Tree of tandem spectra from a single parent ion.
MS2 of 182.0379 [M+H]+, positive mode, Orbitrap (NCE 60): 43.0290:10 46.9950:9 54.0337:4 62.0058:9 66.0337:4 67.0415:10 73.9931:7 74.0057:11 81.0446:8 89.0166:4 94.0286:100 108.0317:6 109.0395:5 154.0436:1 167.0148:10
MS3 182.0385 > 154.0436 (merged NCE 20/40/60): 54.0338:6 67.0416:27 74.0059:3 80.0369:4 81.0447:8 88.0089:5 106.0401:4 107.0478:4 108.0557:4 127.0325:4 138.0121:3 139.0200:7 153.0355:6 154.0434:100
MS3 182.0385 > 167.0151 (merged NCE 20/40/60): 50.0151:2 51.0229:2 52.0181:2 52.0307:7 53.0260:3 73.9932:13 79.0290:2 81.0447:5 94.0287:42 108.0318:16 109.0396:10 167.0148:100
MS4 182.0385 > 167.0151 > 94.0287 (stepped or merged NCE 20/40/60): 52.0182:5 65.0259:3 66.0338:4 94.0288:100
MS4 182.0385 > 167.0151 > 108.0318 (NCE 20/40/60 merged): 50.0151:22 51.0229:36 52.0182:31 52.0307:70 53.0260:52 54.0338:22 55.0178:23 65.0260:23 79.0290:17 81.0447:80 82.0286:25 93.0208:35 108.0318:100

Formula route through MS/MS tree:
C7H8N3OS+ -(CO)-> C6H8N3S+
C7H8N3OS+ -(CH3)-> C6H5N3OS+ -(CHNS)-> C5H4N2O+
Provide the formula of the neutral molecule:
C7H7N3OS
Connectivity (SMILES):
CSc1n[nH]c(-c2ccco2)n1
